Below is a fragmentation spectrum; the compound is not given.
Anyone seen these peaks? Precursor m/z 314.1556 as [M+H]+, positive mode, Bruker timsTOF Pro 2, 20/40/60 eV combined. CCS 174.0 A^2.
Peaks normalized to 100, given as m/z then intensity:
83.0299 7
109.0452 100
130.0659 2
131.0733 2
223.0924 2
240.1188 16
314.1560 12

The [M+H]+ assignment implies a neutral mass of 314.1556 - 1.0073 = 313.1483 Da.
A 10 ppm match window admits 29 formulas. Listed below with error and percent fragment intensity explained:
C19H20FNO2 +1.6 ppm, 100%
C12H17F2N7O +6.6 ppm, 100%
C14H18F3N5 -9.9 ppm, 100%
Product-ion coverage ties C19H20FNO2 with C14H18F3N5; formula assigned as C19H20FNO2 (+1.6 ppm, RDBE 10).
Reading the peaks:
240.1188 C16H15FN+, loss of C3H6O2 (methyl acetate or propionic acid)
109.0452 C7H6F+, loss of C12H15NO2; fluorobenzyl
Answer: ethyl 2-{[(4-fluorophenyl)methyl]amino}-2,3-dihydro-1H-indene-2-carboxylate; C19H20FNO2; CCOC(=O)C1(NCc2ccc(F)cc2)Cc2ccccc2C1
